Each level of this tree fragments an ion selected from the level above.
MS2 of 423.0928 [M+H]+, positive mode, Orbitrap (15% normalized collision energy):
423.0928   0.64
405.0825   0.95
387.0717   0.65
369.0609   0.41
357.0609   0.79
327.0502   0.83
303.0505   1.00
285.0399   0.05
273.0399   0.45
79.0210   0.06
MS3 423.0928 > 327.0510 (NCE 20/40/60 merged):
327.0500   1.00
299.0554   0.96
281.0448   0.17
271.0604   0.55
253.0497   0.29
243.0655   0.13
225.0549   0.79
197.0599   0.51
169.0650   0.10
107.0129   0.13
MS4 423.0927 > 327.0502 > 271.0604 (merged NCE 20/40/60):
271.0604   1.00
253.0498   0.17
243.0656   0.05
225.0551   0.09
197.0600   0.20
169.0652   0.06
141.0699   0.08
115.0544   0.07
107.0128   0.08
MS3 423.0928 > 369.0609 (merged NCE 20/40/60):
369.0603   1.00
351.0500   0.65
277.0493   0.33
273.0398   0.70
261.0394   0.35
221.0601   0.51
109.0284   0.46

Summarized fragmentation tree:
C19H19O11+ -(C2H8O4)-> C17H11O7+ -(C2O2)-> C15H11O5+
C19H19O11+ -(H6O3)-> C19H13O8+
formula: C19H18O11
class: Organoheterocyclic compounds > Benzopyrans > 1-benzopyrans
np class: Shikimates and Phenylpropanoids / Xanthones
smiles: c12cc(O)c(O)cc1oc1cc(O)c(C3OC(CO)C(O)C(O)C3O)c(O)c1c2=O
name: Mangiferin
reported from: Mangifera indica, Salacia reticulata, Hypericum sampsonii, Hypericum perforatum, among others
